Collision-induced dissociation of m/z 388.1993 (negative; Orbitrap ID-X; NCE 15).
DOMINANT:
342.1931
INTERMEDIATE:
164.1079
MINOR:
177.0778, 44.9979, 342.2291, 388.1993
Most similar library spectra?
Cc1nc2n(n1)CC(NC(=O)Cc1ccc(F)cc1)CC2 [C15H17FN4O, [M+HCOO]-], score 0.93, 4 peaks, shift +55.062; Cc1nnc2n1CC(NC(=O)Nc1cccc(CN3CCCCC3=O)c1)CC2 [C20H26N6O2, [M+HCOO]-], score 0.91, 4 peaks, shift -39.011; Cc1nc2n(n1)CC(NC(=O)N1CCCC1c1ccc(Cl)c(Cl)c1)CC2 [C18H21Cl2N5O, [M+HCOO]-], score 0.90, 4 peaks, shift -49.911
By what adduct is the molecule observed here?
[M+HCOO]-
Possible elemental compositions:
C18H25N5O2 (+0.8 ppm), C15H26FN5O3 (-2.5 ppm), C16H30N3O3P (-4.0 ppm); 15 CHNOPSFCl formulas within 5 ppm
Give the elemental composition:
C18H25N5O2
Peak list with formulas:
342.1931 C18H24N5O2-; 177.0778 C8H9N4O-; 164.1079 C10H14NO-
Structure, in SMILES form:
Cc1nc2n(n1)CC(NC(=O)Nc1cccc(OCC(C)C)c1)CC2
